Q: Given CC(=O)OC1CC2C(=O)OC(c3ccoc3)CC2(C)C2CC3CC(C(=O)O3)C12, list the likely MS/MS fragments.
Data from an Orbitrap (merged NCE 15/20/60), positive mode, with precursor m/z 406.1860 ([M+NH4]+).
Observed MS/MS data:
105.069 = 16 <C8H9+>
121.028 = 13 <C7H5O2+>
143.085 = 32 <C11H11+>
145.101 = 44 <C11H13+>
237.127 = 19 <C17H17O+>
265.121 = 7 <C18H17O2+>
275.128 = 16 <C16H19O4+>
283.133 = 9 <C18H19O3+>
311.128 = 12 <C19H19O4+>
329.138 = 100 <C19H21O5+>
347.149 = 86 <C19H23O6+>
389.159 = 10 <C21H25O7+>
